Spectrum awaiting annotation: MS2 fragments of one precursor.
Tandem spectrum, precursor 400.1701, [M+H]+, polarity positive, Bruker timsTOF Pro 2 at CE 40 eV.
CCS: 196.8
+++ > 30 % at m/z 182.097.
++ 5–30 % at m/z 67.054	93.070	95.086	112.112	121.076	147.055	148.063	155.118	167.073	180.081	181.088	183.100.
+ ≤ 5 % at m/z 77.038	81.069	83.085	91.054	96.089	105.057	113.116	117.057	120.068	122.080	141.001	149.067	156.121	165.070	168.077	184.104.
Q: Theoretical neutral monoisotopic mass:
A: 399.1617
Q: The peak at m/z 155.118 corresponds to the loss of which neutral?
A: C13H11NO2S
Q: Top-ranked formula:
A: C21H25N3O3S
Q: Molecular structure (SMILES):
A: O=C(NCc1ccccc1NS(=O)(=O)c1ccccc1)N1CC(CC2CC2)C1
Q: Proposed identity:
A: N-[(2-benzenesulfonamidophenyl)methyl]-3-(cyclopropylmethyl)azetidine-1-carboxamide
